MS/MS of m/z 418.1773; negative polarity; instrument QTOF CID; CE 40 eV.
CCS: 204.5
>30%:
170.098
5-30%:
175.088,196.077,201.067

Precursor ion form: [M+HCOO]-. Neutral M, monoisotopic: 373.1790. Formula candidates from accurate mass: C23H23N3O2 (+0.2 ppm), C16H28F4NO2P (-0.8 ppm), C14H32ClN3O4S (-3.0 ppm), C14H29ClFN3O5 (+3.0 ppm), C21H22F3N3 (+6.7 ppm); 66 CHNOPSFCl formulas within 10 ppm. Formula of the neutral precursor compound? C23H23N3O2. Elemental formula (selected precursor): C24H24N3O4-. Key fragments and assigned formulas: 201.067 C11H9N2O2-, 196.077 C13H10NO-, 170.098 C12H12N-. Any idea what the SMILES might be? c12ccccc1CN(C(=O)Cc1c(C)nc3ccccc3c1C)C(C(N)=O)C2.
